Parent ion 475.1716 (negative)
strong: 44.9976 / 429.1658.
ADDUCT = [M+HCOO]-
FORMULA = C21H21F3N6O
FRAGMENTS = 429.1658 C21H20F3N6O-
NEUTRAL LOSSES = CH2O2 (formic acid from the adduct) to 429.1658
SMILES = Cc1nnc2ccc(N3CC4CN(C(=O)Cc5cccc(C(F)(F)F)c5)CC4C3)nn12
INSTRUMENT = Orbitrap ID-X
COLLISION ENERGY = NCE 20%
